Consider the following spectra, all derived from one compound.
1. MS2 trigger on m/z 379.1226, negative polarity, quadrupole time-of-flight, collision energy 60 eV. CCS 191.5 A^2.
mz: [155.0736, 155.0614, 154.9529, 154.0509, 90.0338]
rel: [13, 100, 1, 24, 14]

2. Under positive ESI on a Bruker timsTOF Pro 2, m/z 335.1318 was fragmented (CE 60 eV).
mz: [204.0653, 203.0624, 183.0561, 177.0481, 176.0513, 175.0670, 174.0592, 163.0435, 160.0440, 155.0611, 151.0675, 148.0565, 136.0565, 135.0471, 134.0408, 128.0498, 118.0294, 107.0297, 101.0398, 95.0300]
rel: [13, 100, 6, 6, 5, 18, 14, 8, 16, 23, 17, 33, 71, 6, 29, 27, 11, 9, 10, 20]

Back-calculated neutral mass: 334.1244 from 379.1226 as [M+HCOO]-, 334.1245 from 335.1318 as [M+H]+.
What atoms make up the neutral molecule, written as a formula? C16H16F2N4O2. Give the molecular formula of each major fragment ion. from the [M+HCOO]- precursor, 155.0614 C10H7N2-. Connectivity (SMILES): Cc1c(C(=O)N2CC(F)CC2C(N)=O)cnn1-c1ccccc1F.
